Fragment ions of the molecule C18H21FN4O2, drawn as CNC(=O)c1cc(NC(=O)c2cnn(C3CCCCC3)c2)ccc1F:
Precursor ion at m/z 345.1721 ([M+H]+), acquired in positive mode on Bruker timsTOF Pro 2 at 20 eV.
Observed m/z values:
83.086:3[C6H11+] 232.052:45[C11H7FN3O2+] 263.095:100[C12H12FN4O2+] 314.130:29[C17H17FN3O2+] 345.172:52[C18H22FN4O2+]
CCS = 187.6
